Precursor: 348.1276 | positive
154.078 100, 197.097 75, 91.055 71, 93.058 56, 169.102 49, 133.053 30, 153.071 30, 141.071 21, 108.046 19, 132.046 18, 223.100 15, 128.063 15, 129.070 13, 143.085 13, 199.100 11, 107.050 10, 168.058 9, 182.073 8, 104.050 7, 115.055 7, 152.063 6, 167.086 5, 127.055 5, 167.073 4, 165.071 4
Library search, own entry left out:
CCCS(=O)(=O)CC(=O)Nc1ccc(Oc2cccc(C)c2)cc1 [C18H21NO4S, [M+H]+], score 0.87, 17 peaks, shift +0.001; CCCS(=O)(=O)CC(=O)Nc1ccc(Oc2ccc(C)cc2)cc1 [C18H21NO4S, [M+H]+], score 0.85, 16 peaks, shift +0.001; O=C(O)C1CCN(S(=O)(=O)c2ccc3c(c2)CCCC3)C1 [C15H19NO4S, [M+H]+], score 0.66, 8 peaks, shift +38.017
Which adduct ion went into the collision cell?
[M+H]+
Neutral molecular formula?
C18H21NO4S
Major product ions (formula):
154.078 C12H10+, 153.071 C12H9+, 133.053 C8H7NO+, 93.058 C6H7N+, 91.055 C7H7+
Compound:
N-[4-(3-methylphenoxy)phenyl]-2-(propane-2-sulfonyl)acetamide
Structure, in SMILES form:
Cc1cccc(Oc2ccc(NC(=O)CS(=O)(=O)C(C)C)cc2)c1
Instrument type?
Bruker timsTOF Pro 2
Energy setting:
60 eV
CCS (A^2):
190.7
